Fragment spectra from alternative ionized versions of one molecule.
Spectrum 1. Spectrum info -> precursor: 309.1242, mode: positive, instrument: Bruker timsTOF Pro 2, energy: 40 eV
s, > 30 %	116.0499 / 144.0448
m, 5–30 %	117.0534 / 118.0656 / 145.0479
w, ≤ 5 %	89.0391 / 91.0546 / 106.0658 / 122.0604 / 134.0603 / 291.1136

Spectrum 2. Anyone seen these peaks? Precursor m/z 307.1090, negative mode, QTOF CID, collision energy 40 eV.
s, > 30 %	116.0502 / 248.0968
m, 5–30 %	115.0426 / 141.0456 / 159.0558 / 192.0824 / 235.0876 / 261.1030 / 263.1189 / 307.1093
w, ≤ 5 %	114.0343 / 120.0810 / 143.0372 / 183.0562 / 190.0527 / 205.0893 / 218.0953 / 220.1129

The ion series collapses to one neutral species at 308.1169 from 309.1242 as [M+H]+, 308.1163 from 307.1090 as [M-H]-.
formula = C18H16N2O3
fragments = from the [M+H]+ precursor, 144.0448 C9H6NO+; 118.0656 C8H8N+; 116.0499 C8H6N+; 89.0391 C7H5+
smiles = O=C(O)CCc1ccc(NC(=O)c2cccc3cc[nH]c23)cc1
